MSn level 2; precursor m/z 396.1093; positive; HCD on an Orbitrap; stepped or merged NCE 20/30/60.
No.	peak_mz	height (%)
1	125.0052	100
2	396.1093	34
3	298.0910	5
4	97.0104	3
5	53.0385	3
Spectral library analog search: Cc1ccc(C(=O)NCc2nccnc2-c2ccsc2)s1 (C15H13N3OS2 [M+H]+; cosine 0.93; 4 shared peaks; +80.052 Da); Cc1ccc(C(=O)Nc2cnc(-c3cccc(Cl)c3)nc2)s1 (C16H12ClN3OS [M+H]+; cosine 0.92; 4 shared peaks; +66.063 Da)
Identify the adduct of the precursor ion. [M+H]+
Formula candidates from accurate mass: C20H15F2N5S (+1.0 ppm), C17H16F3N5OS (-1.9 ppm), C12H25ClF2N3O3PS (+2.4 ppm), C13H19ClFN5O6 (+3.1 ppm), C12H28ClFN3O2PS2 (-3.3 ppm); 84 CHNOPSFCl formulas within 5 ppm
Formula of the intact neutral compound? C17H16F3N5OS
Top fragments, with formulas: 298.0910 C12H11F3N5O+; 125.0052 C6H5OS+
What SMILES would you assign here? Cc1ccc(C(=O)N2CCN(c3nnc4ccc(C(F)(F)F)cn34)CC2)s1
Give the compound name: 1-(5-METHYLTHIOPHENE-2-CARBONYL)-4-[6-(TRIFLUOROMETHYL)-[1,2,4]TRIAZOLO[4,3-A]PYRIDIN-3-YL]PIPERAZINE
